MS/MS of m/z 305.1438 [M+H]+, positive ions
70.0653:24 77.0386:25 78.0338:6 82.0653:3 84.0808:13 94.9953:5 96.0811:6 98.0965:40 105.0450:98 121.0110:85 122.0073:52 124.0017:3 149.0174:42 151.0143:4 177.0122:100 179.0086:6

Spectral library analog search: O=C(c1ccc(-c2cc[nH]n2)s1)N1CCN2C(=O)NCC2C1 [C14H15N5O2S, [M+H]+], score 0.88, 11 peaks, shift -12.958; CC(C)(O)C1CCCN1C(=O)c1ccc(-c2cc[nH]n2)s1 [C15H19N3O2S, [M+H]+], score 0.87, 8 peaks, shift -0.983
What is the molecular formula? C15H20N4OS
Identify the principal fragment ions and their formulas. 177.0122 C8H5N2OS+; 149.0174 C7H5N2S+; 122.0073 C6H4NS+
Which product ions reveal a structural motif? 70.0653 = pyrrolinium (proline/pyrrolidine immonium)
Substructures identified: amide, tertiary amine, pyrrolidine, thiophene, pyrazole
Putative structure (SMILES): CN(CC1CCCN1C)C(=O)c1ccc(-c2cc[nH]n2)s1
Instrument: Bruker timsTOF Pro 2
Collision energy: 60 eV
Collision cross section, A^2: 173.2
